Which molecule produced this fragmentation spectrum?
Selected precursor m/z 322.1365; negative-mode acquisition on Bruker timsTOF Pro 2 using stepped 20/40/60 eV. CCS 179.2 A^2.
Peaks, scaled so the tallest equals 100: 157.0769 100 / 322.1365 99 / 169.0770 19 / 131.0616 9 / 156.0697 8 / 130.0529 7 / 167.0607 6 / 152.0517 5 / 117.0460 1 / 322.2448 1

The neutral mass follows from [M-H]- as 322.1365 + 1.0073 = 323.1438 Da.
Of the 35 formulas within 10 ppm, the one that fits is C19H18FN3O (+1.2 ppm, RDBE 12).
Main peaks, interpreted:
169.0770 C11H9N2-, loss of C8H8FNO
157.0769 C10H9N2-, loss of C9H8FNO
156.0697 C10H8N2-, loss of C9H9FNO
131.0616 C8H7N2-, loss of C11H10FNO
130.0529 C8H6N2-, loss of C11H11FNO
Portions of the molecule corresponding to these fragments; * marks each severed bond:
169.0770 *CCCC(*)c1nc2ccccc2[nH]1
157.0769 *CCC(*)c1nc2ccccc2[nH]1
156.0697 *CCC(*)c1nc2ccccc2[nH]1
131.0616 *C(*)c1nc2ccccc2[nH]1
This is 2-[1-(3-fluoro-4-methylbenzoyl)pyrrolidin-2-yl]-1H-1,3-benzodiazole (C19H18FN3O): c1cccc2nc(C3CCCN3C(=O)c3ccc(C)c(F)c3)[nH]c12
